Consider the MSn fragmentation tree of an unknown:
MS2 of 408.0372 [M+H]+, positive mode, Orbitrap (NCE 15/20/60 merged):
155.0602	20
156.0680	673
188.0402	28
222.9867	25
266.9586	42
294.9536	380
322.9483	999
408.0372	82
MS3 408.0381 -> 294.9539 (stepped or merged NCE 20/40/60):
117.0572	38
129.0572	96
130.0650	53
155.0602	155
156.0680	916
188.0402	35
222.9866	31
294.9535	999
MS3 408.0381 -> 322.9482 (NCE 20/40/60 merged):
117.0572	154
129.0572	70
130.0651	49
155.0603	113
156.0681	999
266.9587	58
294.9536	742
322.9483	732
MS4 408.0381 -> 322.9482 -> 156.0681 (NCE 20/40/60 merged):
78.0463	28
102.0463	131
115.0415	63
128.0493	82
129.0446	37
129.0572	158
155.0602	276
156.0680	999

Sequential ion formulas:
C17H19BrN3O2S+ -(C6H11NO)-> C11H8BrN2OS+
C17H19BrN3O2S+ -(C5H11N)-> C12H8BrN2O2S+
Formula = C17H18BrN3O2S
Smiles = O=C(CSc1nccn(-c2ccc(Br)cc2)c1=O)NC1CCCC1
